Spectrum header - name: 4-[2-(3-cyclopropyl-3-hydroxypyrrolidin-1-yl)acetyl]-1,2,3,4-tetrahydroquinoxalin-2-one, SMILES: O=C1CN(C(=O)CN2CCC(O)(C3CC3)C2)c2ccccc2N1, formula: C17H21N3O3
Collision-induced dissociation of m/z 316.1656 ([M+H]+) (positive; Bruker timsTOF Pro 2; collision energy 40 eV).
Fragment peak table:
    77.039|4
    80.051|5
    91.055|6
    93.071|10
    94.066|5
    95.086|3
    108.082|9
    109.089|10
    122.097|100
    133.053|2
    140.108|4
    150.092|3
    298.156|2
Collision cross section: 179.3
